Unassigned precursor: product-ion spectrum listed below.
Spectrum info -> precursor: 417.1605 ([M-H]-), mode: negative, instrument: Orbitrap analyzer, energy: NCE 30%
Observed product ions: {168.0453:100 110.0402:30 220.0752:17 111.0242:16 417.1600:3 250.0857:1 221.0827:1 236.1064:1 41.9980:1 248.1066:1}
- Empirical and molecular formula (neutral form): C25H23FN2O3
- Annotation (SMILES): COc1ccc(C(CNC(=O)COc2ccc(F)cc2)c2c[nH]c3ccccc23)cc1
